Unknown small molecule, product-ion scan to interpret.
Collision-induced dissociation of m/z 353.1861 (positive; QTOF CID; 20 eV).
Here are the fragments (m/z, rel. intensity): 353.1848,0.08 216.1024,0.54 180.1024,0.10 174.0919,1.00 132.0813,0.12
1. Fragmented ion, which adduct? [M+H]+
2. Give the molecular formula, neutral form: C21H24N2O3
3. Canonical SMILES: c1c(O)cccc1CN(C)C(=O)CC1c2ccccc2CCN1C(C)=O
